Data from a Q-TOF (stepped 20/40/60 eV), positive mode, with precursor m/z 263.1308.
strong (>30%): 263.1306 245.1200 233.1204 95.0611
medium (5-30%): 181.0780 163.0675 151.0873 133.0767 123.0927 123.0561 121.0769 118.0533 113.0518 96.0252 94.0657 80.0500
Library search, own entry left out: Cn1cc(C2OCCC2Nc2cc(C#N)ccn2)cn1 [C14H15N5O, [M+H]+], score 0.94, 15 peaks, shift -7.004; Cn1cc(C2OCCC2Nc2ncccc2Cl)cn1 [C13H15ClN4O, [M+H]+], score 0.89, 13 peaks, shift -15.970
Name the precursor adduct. [M+H]+
Which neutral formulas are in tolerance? C12H22O4S (-1.4 ppm), C13H15FN4O (+2.0 ppm), C10H16F2N4O2 (-2.3 ppm), C16H14N4 (+6.4 ppm), C13H18N4S (-6.5 ppm); 15 CHNOPSFCl formulas within 10 ppm
MolecularFormula: C13H15FN4O
Fragment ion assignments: 245.1200 C13H14FN4+; 233.1204 C12H14FN4+; 113.0518 C5H6FN2+
Substructures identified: pyridine, pyrazole, aryl fluoride
SMILES: Cn1cc(C2OCCC2Nc2ncccc2F)cn1
